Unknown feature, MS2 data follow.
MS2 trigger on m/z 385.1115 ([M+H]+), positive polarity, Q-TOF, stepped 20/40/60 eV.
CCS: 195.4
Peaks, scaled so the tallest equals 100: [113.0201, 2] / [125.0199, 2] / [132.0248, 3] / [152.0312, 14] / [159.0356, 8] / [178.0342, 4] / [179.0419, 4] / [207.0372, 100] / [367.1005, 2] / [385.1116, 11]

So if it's [M+H]+, the molecule itself is 385.1115 - 1.0073 = 384.1042 Da.
For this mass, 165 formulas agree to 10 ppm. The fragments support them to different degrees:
C14H12N10O4 -0.2 ppm, 100%
C16H15F3N4O4 -0.8 ppm, 100%
C14H20N6O3S2 +1.0 ppm, 100%
C19H14F2N4O3 +2.2 ppm, 100%
Candidates C19H14F2N4O3 and C14H12N10O4 explain the spectrum equally; C19H14F2N4O3 is correct (+2.2 ppm, RDBE 14).
Subformula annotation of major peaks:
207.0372 C10H5F2N2O+, loss of C9H10N2O2
179.0419 C9H5F2N2+, loss of C10H10N2O3
178.0342 C9H4F2N2+, loss of C10H11N2O3
159.0356 C9H4FN2+, loss of C10H11FN2O3
Here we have 1-(2,4-difluorophenyl)-N-(2-methyl-3-oxo-3,4-dihydro-2H-1,4-benzoxazin-6-yl)-1H-pyrazole-3-carboxamide, C19H14F2N4O3, whose SMILES is CC1Oc2ccc(NC(=O)c3ccn(-c4ccc(F)cc4F)n3)cc2NC1=O.
This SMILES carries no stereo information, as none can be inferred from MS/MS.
